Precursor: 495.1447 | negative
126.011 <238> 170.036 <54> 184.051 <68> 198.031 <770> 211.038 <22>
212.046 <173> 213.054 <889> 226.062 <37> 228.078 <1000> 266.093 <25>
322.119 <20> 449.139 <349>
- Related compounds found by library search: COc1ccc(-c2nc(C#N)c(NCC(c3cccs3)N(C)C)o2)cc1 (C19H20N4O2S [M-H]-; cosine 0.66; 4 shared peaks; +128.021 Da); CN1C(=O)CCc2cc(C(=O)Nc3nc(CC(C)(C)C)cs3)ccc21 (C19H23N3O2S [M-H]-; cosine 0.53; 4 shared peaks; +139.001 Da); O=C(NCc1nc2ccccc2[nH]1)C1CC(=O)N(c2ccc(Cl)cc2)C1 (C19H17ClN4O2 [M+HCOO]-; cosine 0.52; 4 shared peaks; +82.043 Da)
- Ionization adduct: [M+HCOO]-
- Which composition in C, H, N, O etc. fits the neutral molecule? C24H23ClN4O3
- Detected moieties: amide, methoxy, nitrile, benzene ring, pyridine, piperidine, aryl chloride
- Putative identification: N-(3-CHLOROPHENYL)-1-(3-CYANO-6,7-DIMETHOXYQUINOLIN-4-YL)PIPERIDINE-4-CARBOXAMIDE
- Translate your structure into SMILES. C1CC(C(=O)Nc2cccc(Cl)c2)CCN1c1c(C#N)cnc2cc(OC)c(OC)cc12
- MS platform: Orbitrap ID-X, MSn scans merged into one pseudo-MS2
- Energy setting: NCE 15/20/40/60 merged
